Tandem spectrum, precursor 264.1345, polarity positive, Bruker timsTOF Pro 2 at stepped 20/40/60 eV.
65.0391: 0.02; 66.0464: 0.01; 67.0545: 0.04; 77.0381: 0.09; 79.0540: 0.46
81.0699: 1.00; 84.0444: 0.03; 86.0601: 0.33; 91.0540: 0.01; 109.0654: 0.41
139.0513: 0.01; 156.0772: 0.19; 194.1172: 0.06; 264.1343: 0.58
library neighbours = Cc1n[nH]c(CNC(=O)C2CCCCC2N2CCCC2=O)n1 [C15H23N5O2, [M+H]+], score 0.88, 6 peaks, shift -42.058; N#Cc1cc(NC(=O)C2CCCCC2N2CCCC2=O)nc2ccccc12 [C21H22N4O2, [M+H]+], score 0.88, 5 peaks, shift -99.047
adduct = [M+H]+
neutral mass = 263.1270
formula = C13H17N3O3
smiles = O=C(C1CC1C1CC1)N1CCOCC1c1ncon1
